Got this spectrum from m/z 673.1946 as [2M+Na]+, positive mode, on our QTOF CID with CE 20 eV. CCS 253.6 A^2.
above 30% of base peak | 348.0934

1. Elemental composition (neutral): C15H14F3N3O2
